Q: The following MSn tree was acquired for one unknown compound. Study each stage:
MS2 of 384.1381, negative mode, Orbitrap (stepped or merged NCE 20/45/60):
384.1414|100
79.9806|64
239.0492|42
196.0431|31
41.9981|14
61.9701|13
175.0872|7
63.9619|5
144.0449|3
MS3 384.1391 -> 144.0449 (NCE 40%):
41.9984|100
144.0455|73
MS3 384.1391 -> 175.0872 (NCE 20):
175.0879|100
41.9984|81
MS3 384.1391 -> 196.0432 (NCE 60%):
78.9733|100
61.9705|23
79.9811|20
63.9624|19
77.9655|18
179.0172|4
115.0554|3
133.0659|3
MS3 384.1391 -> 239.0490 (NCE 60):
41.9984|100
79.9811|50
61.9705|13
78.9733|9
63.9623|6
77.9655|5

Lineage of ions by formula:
C20H22N3O3S- -(C10H11NO2S)-> C10H11N2O-
C20H22N3O3S- -(C11H12N2O)-> C9H10NO2S-
C20H22N3O3S- -(C10H11N)-> C10H11N2O3S-
Adduct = [M-H]-
Formula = C20H23N3O3S
Smiles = CN1Cc2ccccc2C(NC(=O)c2cc3c(c(S(N)(=O)=O)c2)CCC3)C1
